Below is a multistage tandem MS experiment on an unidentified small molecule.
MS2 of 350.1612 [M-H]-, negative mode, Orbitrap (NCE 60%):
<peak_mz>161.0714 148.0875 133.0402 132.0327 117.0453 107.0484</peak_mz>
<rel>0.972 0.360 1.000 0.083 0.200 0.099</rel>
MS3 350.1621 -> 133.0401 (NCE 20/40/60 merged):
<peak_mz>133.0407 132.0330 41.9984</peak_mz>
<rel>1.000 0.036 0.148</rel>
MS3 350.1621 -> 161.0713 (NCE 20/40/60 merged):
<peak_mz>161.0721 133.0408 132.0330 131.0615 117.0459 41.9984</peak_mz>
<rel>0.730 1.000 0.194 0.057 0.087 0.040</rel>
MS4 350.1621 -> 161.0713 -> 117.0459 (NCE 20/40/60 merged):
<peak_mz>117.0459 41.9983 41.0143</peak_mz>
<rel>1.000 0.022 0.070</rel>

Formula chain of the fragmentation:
C19H20N5O2- -(C12H15N3O)-> C7H5N2O-
C19H20N5O2- -(C10H11N3O)-> C9H9N2O- -(C2H4O)-> C7H5N2-
Q: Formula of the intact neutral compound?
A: C19H21N5O2
Q: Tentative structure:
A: CCn1c(=O)n(CC(=O)Nc2cnc(CC3CC3)nc2)c2ccccc21
